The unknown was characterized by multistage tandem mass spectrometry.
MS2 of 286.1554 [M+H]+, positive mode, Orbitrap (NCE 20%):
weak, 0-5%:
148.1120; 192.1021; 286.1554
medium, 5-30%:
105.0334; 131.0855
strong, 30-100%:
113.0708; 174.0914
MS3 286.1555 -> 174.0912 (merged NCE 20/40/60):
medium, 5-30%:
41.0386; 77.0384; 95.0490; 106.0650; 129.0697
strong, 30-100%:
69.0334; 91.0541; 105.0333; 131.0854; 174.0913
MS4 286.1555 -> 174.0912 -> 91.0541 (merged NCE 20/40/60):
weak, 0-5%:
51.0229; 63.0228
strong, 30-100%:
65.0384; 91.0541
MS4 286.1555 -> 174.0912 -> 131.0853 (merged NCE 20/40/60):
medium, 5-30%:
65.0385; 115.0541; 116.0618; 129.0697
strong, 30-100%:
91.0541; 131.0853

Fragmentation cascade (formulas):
C16H20N3O2+ -(C5H8N2O)-> C11H12NO+ -(C4H5NO)-> C7H7+
C16H20N3O2+ -(C5H8N2O)-> C11H12NO+ -(CHNO)-> C10H11+
Provide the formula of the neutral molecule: C16H19N3O2
What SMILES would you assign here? Cc1cc(CNC(=O)N2CCCC2c2ccccc2)no1
Compound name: N-[(5-methyl-1,2-oxazol-3-yl)methyl]-2-phenylpyrrolidine-1-carboxamide
